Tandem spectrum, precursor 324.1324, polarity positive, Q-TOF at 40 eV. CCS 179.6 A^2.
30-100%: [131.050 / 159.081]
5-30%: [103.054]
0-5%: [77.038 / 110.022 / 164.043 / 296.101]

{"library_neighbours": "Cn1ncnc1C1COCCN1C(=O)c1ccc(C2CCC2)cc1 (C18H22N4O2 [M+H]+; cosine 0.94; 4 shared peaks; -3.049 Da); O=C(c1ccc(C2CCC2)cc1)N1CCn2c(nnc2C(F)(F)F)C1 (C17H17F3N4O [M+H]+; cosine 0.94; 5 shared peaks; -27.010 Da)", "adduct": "[M+H]+", "formula": "C16H16F3N3O", "fragments": "159.081 C11H11O+; 131.050 C9H7O+; 103.054 C8H7+", "groups": "amide; benzene ring; pyrazole; trifluoromethyl", "smiles": "O=C(Nc1cnn(CC(F)(F)F)c1)c1ccc(C2CCC2)cc1"}
